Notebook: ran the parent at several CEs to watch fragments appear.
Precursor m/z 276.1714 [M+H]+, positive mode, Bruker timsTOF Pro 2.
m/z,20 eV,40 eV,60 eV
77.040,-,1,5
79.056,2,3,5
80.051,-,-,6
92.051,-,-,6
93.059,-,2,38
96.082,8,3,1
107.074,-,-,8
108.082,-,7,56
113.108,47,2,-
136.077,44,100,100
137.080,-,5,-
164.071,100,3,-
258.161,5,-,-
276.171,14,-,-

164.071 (C9H10NO2+) dominates at low energy and 136.077 (C8H10NO+) at high energy.
1. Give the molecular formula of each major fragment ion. 164.071 C9H10NO2+, 136.077 C8H10NO+, 113.108 C6H13N2+, 108.082 C7H10N+, 93.059 C6H7N+
2. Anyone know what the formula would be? C15H21N3O2
3. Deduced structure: [nH]1c(C)cc(C)c(CC(=O)N2CC3CCC3(N)C2)c1=O
